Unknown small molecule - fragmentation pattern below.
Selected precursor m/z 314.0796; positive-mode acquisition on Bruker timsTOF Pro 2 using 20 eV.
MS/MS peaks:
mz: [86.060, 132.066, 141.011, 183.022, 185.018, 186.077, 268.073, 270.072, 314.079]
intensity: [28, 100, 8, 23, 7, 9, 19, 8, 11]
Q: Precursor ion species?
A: [M+H]+
Q: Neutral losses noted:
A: CH2O2 (formic acid (or H2O + CO)) to 268.073
Q: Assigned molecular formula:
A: C14H16ClNO5
Q: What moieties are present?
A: carboxylic acid; amide; benzene ring; morpholine; aryl chloride
Q: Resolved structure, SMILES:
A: O=C(O)C1COCCN1C(=O)CCOc1cccc(Cl)c1
